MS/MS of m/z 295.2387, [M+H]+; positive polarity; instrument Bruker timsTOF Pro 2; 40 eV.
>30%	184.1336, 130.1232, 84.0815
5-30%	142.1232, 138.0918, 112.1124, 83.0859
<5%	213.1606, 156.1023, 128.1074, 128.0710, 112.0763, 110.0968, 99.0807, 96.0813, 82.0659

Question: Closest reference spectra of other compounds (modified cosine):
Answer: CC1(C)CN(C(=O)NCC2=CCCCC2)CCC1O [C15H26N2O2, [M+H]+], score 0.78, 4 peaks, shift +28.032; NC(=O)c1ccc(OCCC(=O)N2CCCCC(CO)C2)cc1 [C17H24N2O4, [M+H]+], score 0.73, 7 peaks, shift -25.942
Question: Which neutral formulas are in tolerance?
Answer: C10H30N8S (0.0 ppm), C14H31FN2O3 (-1.5 ppm), C17H30N2O2 (+2.4 ppm), C12H31ClN6 (+5.3 ppm), C12H28F2N6 (-10.0 ppm); 6 CHNOPSFCl formulas within 10 ppm
Question: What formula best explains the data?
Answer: C17H30N2O2
Question: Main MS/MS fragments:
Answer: 184.1336 C10H18NO2+, 142.1232 C8H16NO+, 138.0918 C8H12NO+, 130.1232 C7H16NO+, 128.0710 C6H10NO2+, 112.1124 C7H14N+, 84.0815 C5H10N+, 83.0859 C6H11+
Question: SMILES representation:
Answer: CCOCC1CCN(C(=O)C2CN(C3CCCCC3)C2)C1
